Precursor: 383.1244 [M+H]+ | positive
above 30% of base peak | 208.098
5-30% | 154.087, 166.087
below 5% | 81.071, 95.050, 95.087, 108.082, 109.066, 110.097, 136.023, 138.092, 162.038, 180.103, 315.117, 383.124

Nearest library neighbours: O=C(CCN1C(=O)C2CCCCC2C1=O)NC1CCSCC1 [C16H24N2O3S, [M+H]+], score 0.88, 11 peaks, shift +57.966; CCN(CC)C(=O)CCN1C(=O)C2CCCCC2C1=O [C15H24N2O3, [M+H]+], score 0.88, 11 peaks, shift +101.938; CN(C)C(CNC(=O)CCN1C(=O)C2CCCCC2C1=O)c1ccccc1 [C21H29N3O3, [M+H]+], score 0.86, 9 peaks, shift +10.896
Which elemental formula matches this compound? C18H20F2N2O3S
Major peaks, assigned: 208.098 C11H14NO3+; 81.071 C6H9+
Compound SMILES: O=C(CCN1C(=O)C2CCCCC2C1=O)Nc1ccccc1SC(F)F
Identify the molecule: N-{2-[(difluoromethyl)sulfanyl]phenyl}-3-(1,3-dioxo-octahydro-1H-isoindol-2-yl)propanamide
Instrument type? Bruker timsTOF Pro 2
CE: 20/40/60 eV combined
Collision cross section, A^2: 188.0
